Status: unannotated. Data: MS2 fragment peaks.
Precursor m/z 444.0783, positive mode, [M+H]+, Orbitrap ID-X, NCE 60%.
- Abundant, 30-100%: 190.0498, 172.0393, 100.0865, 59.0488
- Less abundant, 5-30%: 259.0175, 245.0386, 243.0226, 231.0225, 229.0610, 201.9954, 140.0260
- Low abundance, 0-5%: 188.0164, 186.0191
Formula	C21H18ClN3O4S
Smiles	COCCn1c(SCC(=O)Nc2ccccc2Cl)nc2c(oc3ccccc32)c1=O
